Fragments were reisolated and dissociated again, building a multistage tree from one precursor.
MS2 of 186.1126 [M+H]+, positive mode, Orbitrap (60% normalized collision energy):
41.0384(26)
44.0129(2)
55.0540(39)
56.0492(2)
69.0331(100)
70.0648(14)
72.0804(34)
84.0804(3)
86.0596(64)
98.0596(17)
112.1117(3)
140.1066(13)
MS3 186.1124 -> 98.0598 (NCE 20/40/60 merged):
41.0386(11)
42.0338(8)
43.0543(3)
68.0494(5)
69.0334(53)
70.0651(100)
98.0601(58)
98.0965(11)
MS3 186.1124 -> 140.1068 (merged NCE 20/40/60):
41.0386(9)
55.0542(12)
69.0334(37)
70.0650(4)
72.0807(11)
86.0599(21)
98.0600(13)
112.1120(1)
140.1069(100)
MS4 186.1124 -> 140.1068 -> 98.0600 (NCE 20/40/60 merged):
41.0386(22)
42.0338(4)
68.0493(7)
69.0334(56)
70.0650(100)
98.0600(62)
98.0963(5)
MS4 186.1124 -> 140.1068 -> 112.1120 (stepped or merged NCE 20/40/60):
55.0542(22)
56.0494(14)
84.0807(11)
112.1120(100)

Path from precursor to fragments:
C9H16NO3+ -(C4H8O2)-> C5H8NO+
C9H16NO3+ -(CH2O2)-> C8H14NO+ -(C3H6)-> C5H8NO+
C9H16NO3+ -(CH2O2)-> C8H14NO+ -(CO)-> C7H14N+
Question: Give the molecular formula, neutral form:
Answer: C9H15NO3
Question: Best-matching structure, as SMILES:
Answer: CC(C)C(C(=O)O)N1CCCC1=O
Question: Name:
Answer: 3-methyl-2-(2-oxopyrrolidin-1-yl)butanoic acid
